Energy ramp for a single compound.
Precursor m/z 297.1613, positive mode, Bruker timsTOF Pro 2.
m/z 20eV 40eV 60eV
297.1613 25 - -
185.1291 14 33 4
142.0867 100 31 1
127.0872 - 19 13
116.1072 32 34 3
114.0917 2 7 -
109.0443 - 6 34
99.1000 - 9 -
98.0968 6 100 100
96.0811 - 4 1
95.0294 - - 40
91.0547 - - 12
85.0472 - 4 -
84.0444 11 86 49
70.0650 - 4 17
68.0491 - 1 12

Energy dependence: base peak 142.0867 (C7H12NO2+) at low CE -> 98.0968 (C6H12N+) at high CE.
{"adduct": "[M+H]+", "formula": "C15H21FN2O3", "smiles": "c1cc(OCCNC(=O)N2CC(C)OC(C)C2)ccc1F"}
